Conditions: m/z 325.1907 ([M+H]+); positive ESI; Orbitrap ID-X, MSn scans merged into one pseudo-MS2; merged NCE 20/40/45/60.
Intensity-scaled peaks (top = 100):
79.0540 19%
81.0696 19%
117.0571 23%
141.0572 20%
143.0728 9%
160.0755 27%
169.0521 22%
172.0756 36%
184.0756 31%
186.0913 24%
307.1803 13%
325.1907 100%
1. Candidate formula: C20H24N2O2
2. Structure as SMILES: C=CC1CN2CCC1CC2C(O)c1ccnc2ccc(OC)cc12
3. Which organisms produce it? Cinchona calisaya, Cinchona pubescens and 3 more
